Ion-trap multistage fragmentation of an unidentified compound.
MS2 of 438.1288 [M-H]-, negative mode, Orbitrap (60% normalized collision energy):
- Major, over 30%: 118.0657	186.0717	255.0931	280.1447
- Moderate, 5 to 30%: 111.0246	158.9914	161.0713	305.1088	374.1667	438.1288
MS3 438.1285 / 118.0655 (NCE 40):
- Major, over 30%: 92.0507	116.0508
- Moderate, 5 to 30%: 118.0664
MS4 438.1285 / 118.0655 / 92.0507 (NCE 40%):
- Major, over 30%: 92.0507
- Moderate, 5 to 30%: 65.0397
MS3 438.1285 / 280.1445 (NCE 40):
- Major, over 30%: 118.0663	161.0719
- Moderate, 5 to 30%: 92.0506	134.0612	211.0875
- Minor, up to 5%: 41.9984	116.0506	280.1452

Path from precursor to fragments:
C23H21FN3O3S-, minus C15H13FN2O3S gives C8H8N-, minus C2H2 gives C6H6N-
C23H21FN3O3S-, minus C6H3FO2S gives C17H18N3O-
1. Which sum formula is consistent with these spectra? C23H22FN3O3S
2. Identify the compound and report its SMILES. O=C(c1cccc(NS(=O)(=O)c2cccc(F)c2)c1)N1CCN(c2ccccc2)CC1
